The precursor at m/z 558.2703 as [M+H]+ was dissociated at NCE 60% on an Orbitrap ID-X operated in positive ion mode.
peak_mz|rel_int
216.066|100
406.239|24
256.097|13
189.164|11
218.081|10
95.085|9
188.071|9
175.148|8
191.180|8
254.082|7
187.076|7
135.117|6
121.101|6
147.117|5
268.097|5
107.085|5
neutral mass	557.2625
formula	C30H39NO9
fragments	406.239 C26H32NO3+, 256.097 C15H14NO3+, 218.081 C12H12NO3+, 216.066 C12H10NO3+, 189.164 C14H21+, 188.071 C11H10NO2+, 175.148 C13H19+, 95.085 C7H11+
smiles	CC(=O)OC1CCC2(C)C(CCC(C)C23Cc2c(O)cc4c(c2O3)CN(C(CCC(=O)O)C(=O)O)C4=O)C1(C)C
